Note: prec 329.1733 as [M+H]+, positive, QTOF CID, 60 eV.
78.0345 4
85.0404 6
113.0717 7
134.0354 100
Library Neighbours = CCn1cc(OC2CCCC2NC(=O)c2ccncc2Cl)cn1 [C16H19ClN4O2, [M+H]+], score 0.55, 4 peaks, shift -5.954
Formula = C16H20N6O2
Fragments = 134.0354 C6H4N3O+, 113.0717 C5H9N2O+, 85.0404 C3H5N2O+, 78.0345 C5H4N+
Smiles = CCn1cc(OC2CCCC2NC(=O)c2cnn(C)c2C#N)cn1
Name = 5-cyano-N-[(1S,2R)-2-[(1-ethyl-1H-pyrazol-4-yl)oxy]cyclopentyl]-1-methyl-1H-pyrazole-4-carboxamide
